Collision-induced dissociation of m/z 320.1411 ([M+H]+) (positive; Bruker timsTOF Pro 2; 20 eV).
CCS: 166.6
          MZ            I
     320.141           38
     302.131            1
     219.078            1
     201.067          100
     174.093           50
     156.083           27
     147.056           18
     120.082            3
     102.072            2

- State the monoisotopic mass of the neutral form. 319.1332
- What's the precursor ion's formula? C16H19FN3O3+
- Fragment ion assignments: 174.093 C8H13FNO2+, 156.083 C8H11FNO+, 147.056 C8H7N2O+
- What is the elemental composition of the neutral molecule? C16H18FN3O3
- RDB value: 9
- Structure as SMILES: O=C(CCn1cnc2ccccc2c1=O)N1CC(F)CC1CO
